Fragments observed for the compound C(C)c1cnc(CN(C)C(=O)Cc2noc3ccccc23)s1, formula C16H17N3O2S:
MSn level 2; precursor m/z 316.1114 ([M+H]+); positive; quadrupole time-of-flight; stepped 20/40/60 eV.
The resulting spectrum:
126.038 100
99.027 26
157.080 25
316.112 18
160.040 16
114.038 9
132.045 7
104.050 4
CCS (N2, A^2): 172.5
